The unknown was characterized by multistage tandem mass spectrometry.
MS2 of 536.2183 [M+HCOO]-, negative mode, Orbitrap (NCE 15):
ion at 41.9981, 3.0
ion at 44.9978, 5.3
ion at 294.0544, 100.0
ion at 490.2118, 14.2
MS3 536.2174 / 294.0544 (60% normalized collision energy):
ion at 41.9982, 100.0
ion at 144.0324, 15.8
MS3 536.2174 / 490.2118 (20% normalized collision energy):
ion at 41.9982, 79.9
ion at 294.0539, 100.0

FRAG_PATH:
C24H34N5O7S-, minus C12H22N2O3 gives C12H12N3O4S-
C24H34N5O7S-, minus CH2O2 gives C23H32N5O5S-
Question: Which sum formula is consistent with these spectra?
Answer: C23H33N5O5S
Question: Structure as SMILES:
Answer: CC(CCNC(=O)c1nnc(-c2ccc(S(=O)(=O)N3CCOCC3)cc2)o1)N1CCCCCC1
Question: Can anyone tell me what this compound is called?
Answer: N-[3-(AZEPAN-1-YL)BUTYL]-5-[4-(MORPHOLINE-4-SULFONYL)PHENYL]-1,3,4-OXADIAZOLE-2-CARBOXAMIDE
